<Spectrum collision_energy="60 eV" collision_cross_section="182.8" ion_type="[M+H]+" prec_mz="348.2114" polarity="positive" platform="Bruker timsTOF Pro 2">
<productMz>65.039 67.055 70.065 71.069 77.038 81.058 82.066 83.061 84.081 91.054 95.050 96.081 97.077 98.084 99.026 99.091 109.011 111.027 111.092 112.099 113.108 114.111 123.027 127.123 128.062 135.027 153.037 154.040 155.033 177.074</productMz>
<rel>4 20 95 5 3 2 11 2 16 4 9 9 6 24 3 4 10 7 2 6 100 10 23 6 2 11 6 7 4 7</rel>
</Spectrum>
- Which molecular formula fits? C19H29N3OS
- Structure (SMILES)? CN1CCN(C)C(CNC(=O)C2(Sc3ccccc3)CCCC2)C1
